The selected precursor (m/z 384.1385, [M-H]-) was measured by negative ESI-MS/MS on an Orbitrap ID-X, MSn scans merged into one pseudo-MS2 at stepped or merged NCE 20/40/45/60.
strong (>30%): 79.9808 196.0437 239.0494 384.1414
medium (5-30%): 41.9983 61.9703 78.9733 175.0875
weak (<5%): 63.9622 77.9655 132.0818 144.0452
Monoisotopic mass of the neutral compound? 385.1460. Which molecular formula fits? C20H23N3O3S. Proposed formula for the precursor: C20H22N3O3S-. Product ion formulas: 239.0494 C10H11N2O3S-, 196.0437 C9H10NO2S-, 79.9808 H2NO2S-. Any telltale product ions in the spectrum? 41.9983 = cyanate. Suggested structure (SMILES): c1cccc2c1C(NC(=O)c1cc3c(c(S(N)(=O)=O)c1)CCC3)CN(C)C2.
